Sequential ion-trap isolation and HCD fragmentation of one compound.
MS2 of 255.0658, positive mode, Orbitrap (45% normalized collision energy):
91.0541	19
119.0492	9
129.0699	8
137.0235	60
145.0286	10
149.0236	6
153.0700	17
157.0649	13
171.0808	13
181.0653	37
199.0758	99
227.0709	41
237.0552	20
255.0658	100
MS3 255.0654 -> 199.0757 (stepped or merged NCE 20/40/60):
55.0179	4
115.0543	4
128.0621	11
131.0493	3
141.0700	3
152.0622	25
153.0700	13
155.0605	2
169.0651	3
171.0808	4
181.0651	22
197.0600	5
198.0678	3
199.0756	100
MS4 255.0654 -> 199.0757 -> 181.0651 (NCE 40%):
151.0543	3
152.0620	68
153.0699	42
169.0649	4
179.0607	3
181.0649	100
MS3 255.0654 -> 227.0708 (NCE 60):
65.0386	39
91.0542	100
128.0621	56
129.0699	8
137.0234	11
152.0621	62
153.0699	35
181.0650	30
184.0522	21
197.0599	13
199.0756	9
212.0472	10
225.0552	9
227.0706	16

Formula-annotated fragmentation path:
C15H11O4+ -(C2O2)-> C13H11O2+ -(H2O)-> C13H9O+
C15H11O4+ -(CO)-> C14H11O3+
1. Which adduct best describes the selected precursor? [M+H]+
2. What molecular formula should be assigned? C15H10O4
3. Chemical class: Phenylpropanoids and polyketides > Isoflavonoids > Isoflav-2-enes
4. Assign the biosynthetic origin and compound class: Shikimates and Phenylpropanoids > Isoflavonoids > Isoflavones
5. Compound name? daidzein
6. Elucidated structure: O=c1c(-c2ccc(O)cc2)coc2cc(O)ccc12
